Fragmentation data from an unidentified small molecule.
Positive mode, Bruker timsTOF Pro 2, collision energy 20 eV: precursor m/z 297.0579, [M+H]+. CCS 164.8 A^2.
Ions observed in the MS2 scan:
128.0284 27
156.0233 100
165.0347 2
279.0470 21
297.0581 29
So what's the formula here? C12H13ClN4OS. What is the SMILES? Cc1ccc(Cl)cc1NC(=O)CSc1ncnn1C. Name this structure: N-(5-chloro-2-methylphenyl)-2-[(1-methyl-1H-1,2,4-triazol-5-yl)sulfanyl]acetamide.
